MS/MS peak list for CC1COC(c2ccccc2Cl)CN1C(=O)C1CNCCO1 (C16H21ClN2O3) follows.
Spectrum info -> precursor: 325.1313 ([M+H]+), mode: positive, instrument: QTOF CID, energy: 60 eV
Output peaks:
86.060 100
118.066 52
119.073 50
154.042 30
91.054 17
117.058 8
103.054 8
Collision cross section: 169.9
